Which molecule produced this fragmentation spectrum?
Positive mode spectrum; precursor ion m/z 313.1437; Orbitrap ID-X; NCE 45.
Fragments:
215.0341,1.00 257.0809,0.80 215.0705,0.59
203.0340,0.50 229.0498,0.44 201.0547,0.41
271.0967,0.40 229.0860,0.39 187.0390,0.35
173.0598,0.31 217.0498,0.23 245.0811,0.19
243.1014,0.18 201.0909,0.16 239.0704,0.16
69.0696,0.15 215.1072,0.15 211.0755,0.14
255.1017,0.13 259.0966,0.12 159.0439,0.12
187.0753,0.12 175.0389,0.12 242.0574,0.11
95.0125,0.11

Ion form [M+H]+; neutral M computed as 313.1437 - 1.0073 = 312.1364.
Got 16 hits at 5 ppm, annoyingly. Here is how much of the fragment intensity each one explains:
C10H22FN4O4P +0.5 ppm, 94%
C19H20O4 +0.8 ppm, 100%
C12H20N6O2S -1.3 ppm, 96%
C17H22F2OS +1.5 ppm, 85%
C9H18F2N6O4 +2.1 ppm, 97%
The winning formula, C19H20O4, shows a +0.8 ppm deviation and RDBE 10.
Taking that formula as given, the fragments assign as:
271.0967 C16H15O4+, loss of C3H6
257.0809 C15H13O4+, loss of C4H8
229.0860 C14H13O3+, loss of C5H8O
229.0498 C13H9O4+, loss of C6H12
215.0705 C13H11O3+, loss of C6H10O
215.0341 C12H7O4+, loss of C7H14
203.0340 C11H7O4+, loss of C8H14
201.0547 C12H9O3+, loss of C7H12O
187.0390 C11H7O3+, loss of C8H14O
Annotation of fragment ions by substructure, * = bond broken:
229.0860 *c1c(*)c(C(C)(C)C=C)c2oc(=O)ccc2c1O
Predicted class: Pyranocoumarins
source_family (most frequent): Rutaceae
Annotated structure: nor-Dentatin (C19H20O4), O1c2c(c(O)c3ccc(=O)oc3c2C(C)(C)C=C)C=CC1(C)C
